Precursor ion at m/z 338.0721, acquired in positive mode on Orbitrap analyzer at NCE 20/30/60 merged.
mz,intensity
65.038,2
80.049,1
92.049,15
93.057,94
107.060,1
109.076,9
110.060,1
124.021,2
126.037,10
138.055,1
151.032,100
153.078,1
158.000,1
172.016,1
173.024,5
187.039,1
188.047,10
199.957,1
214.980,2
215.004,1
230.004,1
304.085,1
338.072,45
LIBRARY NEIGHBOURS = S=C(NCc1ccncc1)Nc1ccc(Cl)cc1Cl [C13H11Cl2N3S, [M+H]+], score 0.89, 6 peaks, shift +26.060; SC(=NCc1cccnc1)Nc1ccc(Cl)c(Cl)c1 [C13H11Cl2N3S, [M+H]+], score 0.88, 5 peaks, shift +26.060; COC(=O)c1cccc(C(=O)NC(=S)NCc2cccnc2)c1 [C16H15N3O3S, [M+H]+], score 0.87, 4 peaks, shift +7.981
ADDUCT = [M+H]+
FORMULA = C15H16ClN3O2S
SMILES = COc1cc(NC(=S)NCc2cccnc2)c(OC)cc1Cl
